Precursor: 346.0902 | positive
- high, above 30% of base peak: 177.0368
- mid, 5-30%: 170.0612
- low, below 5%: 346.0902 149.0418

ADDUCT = [M+H]+
NEUTRAL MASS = 345.0835
FORMULA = C18H16FNO3S
PRECURSOR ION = C18H17FNO3S+
FRAGMENTS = 177.0368 C10H9OS+, 170.0612 C8H9FNO2+
SMILES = c1cc(-c2ccc(CCNC(=O)COc3ccccc3F)s2)co1
INSTRUMENT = Orbitrap ID-X
COLLISION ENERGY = NCE 20%
